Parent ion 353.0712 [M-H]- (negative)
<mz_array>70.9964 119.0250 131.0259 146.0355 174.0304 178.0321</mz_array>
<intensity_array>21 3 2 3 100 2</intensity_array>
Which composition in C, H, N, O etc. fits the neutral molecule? C17H14N4O3S. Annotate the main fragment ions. 174.0304 C8H4N3O2-. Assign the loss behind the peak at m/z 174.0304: C9H9NOS. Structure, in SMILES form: Cc1ccc(-c2nc(C)c(C(=O)Nc3ccc4[nH]c(=O)[nH]c4c3)s2)o1. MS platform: Bruker timsTOF Pro 2. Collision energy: 40 eV. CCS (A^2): 192.2.
